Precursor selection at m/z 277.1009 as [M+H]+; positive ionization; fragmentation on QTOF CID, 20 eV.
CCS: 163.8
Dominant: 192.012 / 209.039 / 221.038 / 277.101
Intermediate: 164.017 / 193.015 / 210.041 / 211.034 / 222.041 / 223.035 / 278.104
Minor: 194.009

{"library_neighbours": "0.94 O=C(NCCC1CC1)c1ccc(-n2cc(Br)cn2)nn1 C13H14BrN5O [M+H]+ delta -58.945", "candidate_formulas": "C14H16N2O2S (+1.4 ppm), C9H19F3N2S2 (-2.0 ppm), C7H13FN8OS (+6.9 ppm), C14H13FN2O3 (+9.4 ppm); 35 CHNOPSFCl formulas within 10 ppm", "formula": "C14H16N2O2S", "precursor_ion": "C14H17N2O2S+", "fragments": "221.038 C10H9N2O2S+, 209.039 C9H9N2O2S+, 192.012 C9H6NO2S+", "rdbe": "8", "groups": "amide; thiophene", "smiles": "CC1(C)CCN1C(=O)Cc1coc(-c2cccs2)n1", "name": "1-(2,2-dimethylazetidin-1-yl)-2-[2-(thiophen-2-yl)-1,3-oxazol-4-yl]ethan-1-one"}
